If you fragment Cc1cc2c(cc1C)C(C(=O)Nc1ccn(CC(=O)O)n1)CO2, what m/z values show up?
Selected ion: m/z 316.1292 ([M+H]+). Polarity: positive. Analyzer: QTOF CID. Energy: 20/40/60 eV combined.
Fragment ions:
m/z: 147.0809 Int.: 100
m/z: 119.0859 Int.: 74
m/z: 316.1298 Int.: 70
m/z: 91.0545 Int.: 18
m/z: 96.0558 Int.: 15
m/z: 142.0615 Int.: 14
m/z: 152.0455 Int.: 7
m/z: 122.0350 Int.: 7
m/z: 175.0757 Int.: 7
m/z: 117.0698 Int.: 6
m/z: 298.1190 Int.: 5
m/z: 108.0560 Int.: 4
m/z: 154.0618 Int.: 4
m/z: 104.0622 Int.: 4
m/z: 173.0605 Int.: 3
m/z: 103.0550 Int.: 3
CCS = 178.0
